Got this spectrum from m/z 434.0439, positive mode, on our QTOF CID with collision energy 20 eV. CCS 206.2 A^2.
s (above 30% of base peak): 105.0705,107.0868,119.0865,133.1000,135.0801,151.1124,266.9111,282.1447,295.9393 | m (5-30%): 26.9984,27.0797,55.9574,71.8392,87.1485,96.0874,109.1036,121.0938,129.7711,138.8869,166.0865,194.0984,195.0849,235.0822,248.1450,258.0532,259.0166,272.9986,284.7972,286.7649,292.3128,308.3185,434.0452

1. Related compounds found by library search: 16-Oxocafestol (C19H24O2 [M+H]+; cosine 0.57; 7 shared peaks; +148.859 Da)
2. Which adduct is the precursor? [M+H]+
3. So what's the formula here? C17H21BrFNO4S
4. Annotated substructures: methoxy, sulfonamide, benzene ring, aryl fluoride, aryl bromide
5. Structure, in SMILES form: COc1cc(Br)c(F)cc1S(=O)(=O)N1CC2(CCOCC2)C1C1CC1
